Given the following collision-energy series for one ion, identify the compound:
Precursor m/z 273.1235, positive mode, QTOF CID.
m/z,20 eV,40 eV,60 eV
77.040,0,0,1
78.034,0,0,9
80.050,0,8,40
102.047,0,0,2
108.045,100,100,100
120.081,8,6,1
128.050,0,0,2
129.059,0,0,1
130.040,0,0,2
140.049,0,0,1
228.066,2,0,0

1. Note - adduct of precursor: [M+H]+
2. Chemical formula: C15H16N2O3
3. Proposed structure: Cn1cccc1C(=O)NC(Cc1ccccc1)C(=O)O
